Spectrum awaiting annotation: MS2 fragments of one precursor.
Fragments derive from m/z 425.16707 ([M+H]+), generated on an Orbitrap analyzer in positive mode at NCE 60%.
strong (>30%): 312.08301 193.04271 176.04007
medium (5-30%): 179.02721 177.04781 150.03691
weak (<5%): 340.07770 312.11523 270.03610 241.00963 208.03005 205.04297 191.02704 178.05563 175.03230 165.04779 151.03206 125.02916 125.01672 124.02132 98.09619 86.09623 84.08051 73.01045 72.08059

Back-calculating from [M+H]+, 425.16707 - 1.0073 yields a neutral mass of 424.1598 Da.
Q: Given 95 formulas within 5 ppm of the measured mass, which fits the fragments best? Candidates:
C17H30FN2O5PS +0.2 ppm, 97%
C19H28N4O3S2 -1.2 ppm, 99%
C13H29N8O2PS2 +1.3 ppm, 97%
C17H22F2N8OS -1.7 ppm, 99%
C11H21F5N8O4 -1.9 ppm, 96%
Fragment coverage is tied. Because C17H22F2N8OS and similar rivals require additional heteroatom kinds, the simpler C19H28N4O3S2 is chosen (-1.2 ppm; RDBE 8).
Fragments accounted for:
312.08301 C13H18N3O2S2+, loss of C6H11NO
241.00963 C9H9N2O2S2+, loss of C10H20N2O
193.04271 C9H9N2OS+, loss of C10H20N2O2S
179.02721 C8H7N2OS+, loss of C11H22N2O2S
177.04781 C9H9N2S+, loss of C10H20N2O3S
176.04007 C9H8N2S+, loss of C10H21N2O3S
175.03230 C9H7N2S+, loss of C10H22N2O3S
86.09623 C5H12N+, loss of C14H17N3O3S2
Which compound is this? N-METHYL-5-(4-METHYL-1,3-THIAZOL-2-YL)-1-[2-OXO-2-(PIPERIDIN-1-YL)ETHYL]-N-PROPYL-1H-PYRROLE-3-SULFONAMIDE, C19H28N4O3S2, SMILES C1CCCN(C(=O)Cn2cc(S(=O)(=O)N(C)CCC)cc2-c2nc(C)cs2)C1.
